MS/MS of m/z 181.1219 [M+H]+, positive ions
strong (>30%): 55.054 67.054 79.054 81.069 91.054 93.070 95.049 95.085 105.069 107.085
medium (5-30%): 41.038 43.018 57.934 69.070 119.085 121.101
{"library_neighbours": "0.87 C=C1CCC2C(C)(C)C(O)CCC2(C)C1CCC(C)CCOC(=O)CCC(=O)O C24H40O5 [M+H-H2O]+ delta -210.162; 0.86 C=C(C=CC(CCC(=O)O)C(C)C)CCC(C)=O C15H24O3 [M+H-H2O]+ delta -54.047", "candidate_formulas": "C11H16O2 (-2.3 ppm), C6H17ClN4 (+2.5 ppm)", "formula": "C11H16O2", "np_class": "Terpenoids > Apocarotenoids", "groups": "lactone", "smiles": "CC1(C)CCCC2(C)OC(=O)C=C12", "name": "Dihydroactinidiolide", "reported_from": "Nicotiana tabacum, Vitis vinifera and 4 more", "instrument": "Orbitrap ID-X", "collision_energy": "NCE 60%"}
